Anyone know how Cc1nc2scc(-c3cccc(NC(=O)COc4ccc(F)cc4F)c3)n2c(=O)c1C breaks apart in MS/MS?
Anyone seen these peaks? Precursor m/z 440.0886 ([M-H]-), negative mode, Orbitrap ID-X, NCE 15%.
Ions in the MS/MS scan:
[(57.975,100.0), (392.086,93.7), (420.081,64.4), (155.028,24.4), (440.087,8.0), (129.015,7.3), (400.074,4.5), (136.020,4.2)]
